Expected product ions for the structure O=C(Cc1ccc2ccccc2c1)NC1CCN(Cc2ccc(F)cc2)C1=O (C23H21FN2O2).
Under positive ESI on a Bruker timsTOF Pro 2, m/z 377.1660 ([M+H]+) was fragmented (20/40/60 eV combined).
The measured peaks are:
83.029   3 / 109.045   100 /
115.055   5 / 138.072   13 /
141.070   44 / 193.090   2 /
209.109   69 / 359.156   6 /
377.167   12
Ion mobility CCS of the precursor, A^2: 194.8
